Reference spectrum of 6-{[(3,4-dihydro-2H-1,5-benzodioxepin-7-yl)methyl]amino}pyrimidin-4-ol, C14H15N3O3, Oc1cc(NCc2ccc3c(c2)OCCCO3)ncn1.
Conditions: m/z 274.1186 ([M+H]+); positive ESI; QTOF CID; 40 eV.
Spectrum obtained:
135.045 100 C8H7O2+
163.076 75 C10H11O2+
123.045 17 C7H7O2+
117.071 12 C9H9+
107.050 10 C7H7O+
79.055 9 C6H7+
77.039 8 C6H5+
91.054 5 C7H7+
135.081 5 C9H11O+
105.034 4 C7H5O+
115.055 4 C9H7+
107.086 2 C8H11+
93.070 2 C7H9+
